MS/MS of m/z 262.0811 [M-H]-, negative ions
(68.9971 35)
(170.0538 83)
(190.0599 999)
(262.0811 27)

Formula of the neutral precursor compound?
C10H12F3N3O2
What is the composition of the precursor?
C10H11F3N3O2-
Assigned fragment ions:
190.0599 C7H7F3N3-; 170.0538 C7H6F2N3-; 68.9971 C3HO2-
DBE:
5
Suggested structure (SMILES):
Cc1cc(C(F)(F)F)nc(N(C)CCC(=O)O)n1
Which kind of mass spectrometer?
Bruker timsTOF Pro 2
CE:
20/40/60 eV combined
Collision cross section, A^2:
163.2
